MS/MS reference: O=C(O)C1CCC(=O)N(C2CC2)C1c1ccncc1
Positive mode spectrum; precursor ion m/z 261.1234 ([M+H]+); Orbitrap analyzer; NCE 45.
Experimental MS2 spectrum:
80.0493 (100, C5H6N+), 82.0286 (9, C4H4NO+), 82.0650 (13, C5H8N+), 93.0572 (13, C6H7N+), 94.0650 (9, C6H8N+), 96.0443 (22, C5H6NO+), 96.0807 (9, C6H10N+), 106.0650 (33, C7H8N+), 110.0599 (10, C6H8NO+), 118.0650 (33, C8H8N+), 120.0807 (12, C8H10N+), 130.0651 (8, C9H8N+), 132.0807 (15, C9H10N+), 147.0916 (8, C9H11N2+), 160.0756 (78, C10H10NO+), 175.0865 (30, C10H11N2O+)
